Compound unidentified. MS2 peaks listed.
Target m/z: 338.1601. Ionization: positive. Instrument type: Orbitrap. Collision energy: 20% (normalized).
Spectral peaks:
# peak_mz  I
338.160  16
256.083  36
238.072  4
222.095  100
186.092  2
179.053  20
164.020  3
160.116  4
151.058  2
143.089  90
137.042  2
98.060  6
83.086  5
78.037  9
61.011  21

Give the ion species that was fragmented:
[M+H]+
Exact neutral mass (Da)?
337.1534
Key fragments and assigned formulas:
256.083 C12H18NOS2+, 222.095 C12H16NOS+, 179.053 C10H11OS+, 143.089 C8H15S+, 61.011 C2H5S+
Note: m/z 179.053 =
C10H11OS+
What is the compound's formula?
C18H27NOS2
Total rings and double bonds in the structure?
6
What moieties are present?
amide; thioether; benzene ring
SMILES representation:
Cc1ccc(SCCC(=O)NCCSC2CCCCC2)cc1
Identify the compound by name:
N-[2-(cyclohexylsulfanyl)ethyl]-3-[(4-methylphenyl)sulfanyl]propanamide
